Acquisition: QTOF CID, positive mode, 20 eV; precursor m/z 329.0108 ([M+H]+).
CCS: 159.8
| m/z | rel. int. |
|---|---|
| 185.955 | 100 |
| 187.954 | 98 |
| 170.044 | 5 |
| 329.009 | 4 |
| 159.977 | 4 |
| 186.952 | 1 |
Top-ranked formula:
C10H12BrF3N2O2
Can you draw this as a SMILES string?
Cn1cc(Br)cc1C(=O)NCCC(O)C(F)(F)F
